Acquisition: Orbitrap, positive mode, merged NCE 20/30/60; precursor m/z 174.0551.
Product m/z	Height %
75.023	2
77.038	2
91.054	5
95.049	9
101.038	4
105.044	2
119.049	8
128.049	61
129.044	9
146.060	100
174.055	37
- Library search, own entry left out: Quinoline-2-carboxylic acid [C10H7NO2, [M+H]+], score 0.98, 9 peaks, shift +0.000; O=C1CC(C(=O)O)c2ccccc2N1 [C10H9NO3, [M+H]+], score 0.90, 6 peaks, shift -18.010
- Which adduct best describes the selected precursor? [M+H]+
- exact_mass_neutral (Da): 173.0477
- Possible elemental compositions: C10H7NO2 (+0.8 ppm), C5H10F3NS (-4.5 ppm)
- What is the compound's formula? C10H7NO2
- Formula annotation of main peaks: 146.060 C9H8NO+; 128.049 C9H6N+
- Does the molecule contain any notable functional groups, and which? carboxylic acid; benzene ring; pyridine
- 2D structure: O=C(O)c1nccc2ccccc12
- Name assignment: Isoquinoline-1-carboxylic acid
